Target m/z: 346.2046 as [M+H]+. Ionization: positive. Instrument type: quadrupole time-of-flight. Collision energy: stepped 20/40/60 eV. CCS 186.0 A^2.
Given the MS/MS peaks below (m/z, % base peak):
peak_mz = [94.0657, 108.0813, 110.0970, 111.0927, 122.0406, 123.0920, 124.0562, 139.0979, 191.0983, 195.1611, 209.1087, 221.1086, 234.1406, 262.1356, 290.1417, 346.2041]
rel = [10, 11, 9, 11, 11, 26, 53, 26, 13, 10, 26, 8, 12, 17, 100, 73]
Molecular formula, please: C18H24FN5O
SMILES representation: CN(Cc1cn(C(C)(C)C)nn1)C1CCN(c2ccccc2F)C1=O
